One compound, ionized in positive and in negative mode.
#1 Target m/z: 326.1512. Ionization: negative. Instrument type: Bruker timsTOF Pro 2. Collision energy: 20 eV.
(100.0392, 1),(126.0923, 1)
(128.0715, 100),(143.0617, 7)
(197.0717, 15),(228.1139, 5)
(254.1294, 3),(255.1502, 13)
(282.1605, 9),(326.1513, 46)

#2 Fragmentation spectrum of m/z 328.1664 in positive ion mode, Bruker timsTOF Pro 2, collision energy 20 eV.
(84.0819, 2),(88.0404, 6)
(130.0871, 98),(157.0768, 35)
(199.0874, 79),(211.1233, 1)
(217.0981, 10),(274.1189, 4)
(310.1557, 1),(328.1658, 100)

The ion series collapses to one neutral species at 327.1585 from 326.1512 as [M-H]-, 327.1591 from 328.1664 as [M+H]+.
1. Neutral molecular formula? C18H21N3O3
2. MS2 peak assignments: from the [M-H]- precursor, 282.1605 C17H20N3O-, 228.1139 C13H14N3O-, 197.0717 C12H9N2O-, 143.0617 C9H7N2-, 128.0715 C6H10NO2-
3. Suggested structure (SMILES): O=C(O)CN(C(=O)CCc1cnn(-c2ccccc2)c1)C1CCC1
4. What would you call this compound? 2-[N-cyclobutyl-3-(1-phenyl-1H-pyrazol-4-yl)propanamido]acetic acid
